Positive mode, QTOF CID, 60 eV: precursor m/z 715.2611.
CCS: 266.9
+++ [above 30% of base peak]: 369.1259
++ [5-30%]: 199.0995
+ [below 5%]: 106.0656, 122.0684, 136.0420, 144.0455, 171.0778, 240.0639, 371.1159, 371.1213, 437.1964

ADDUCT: [2M+Na]+
FORMULA: C18H22N2O3S
SMILES: CN(c1ccccc1)S(=O)(=O)c1ccc(NC(=O)C(C)(C)C)cc1
